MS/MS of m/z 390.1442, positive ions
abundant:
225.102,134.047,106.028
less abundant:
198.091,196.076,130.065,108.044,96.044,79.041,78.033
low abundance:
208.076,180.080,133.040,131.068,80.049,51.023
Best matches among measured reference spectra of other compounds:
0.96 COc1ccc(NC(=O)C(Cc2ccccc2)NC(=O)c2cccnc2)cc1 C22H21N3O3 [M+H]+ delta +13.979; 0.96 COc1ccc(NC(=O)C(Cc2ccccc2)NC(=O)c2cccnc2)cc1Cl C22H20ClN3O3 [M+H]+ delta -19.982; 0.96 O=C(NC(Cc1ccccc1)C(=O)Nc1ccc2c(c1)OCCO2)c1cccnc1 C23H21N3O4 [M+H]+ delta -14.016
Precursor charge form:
[M+H]+
Possible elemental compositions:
C14H29ClNO7P (-0.2 ppm), C22H19N3O4 (-1.6 ppm), C16H33Cl2NOS2 (-2.9 ppm), C15H19N9O2S (-3.4 ppm), C15H16F5N7 (-4.7 ppm); 59 CHNOPSFCl formulas within 5 ppm
Neutral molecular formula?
C22H19N3O4
What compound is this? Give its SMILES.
N(C(=O)C(Cc1ccccc1)NC(=O)c1cccnc1)c1ccc2c(c1)OCO2
Instrument:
Orbitrap ID-X
CE:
NCE 60%
